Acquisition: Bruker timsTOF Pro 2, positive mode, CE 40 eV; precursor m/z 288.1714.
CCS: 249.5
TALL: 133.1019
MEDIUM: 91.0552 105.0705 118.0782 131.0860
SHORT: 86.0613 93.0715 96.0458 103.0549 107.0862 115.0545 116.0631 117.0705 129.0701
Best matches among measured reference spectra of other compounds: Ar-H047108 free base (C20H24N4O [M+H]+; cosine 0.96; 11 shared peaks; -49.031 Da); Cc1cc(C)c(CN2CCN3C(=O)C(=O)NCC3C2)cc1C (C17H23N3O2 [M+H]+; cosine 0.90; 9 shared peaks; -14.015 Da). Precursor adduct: [M+H]+. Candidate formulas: C13H22FN3O3 (-1.4 ppm), C16H21N3O2 (+2.6 ppm), C14H26NO3P (-3.2 ppm), C15H26ClNO2 (-3.8 ppm), C11H22ClN7 (+5.6 ppm); 14 CHNOPSFCl formulas within 10 ppm. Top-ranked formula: C16H21N3O2. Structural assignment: c1(NC(=O)NC(C)c2cc(C)cc(C)c2)c(C)noc1C.
